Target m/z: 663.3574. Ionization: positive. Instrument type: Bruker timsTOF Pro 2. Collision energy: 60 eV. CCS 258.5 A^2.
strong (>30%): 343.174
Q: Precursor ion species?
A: [2M+Na]+
Q: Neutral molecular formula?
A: C16H24N4O3
Q: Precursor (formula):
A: C32H48N8NaO6+
Q: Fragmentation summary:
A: 343.174 C16H24N4NaO3+
